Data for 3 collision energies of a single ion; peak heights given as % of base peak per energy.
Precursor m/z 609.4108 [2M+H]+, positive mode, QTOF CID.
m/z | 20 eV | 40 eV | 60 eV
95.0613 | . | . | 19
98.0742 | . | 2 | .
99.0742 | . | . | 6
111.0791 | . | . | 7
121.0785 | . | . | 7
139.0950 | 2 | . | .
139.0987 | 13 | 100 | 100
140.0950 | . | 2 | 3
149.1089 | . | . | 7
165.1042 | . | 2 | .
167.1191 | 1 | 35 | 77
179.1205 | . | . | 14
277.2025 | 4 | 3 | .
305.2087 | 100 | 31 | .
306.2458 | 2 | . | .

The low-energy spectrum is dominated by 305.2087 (C15H25N6O+), the high-energy spectrum by 139.0987 (C6H11N4+).
1. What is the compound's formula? C15H24N6O
2. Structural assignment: CCn1nncc1CNCC1CCCOC1c1cnn(C)c1
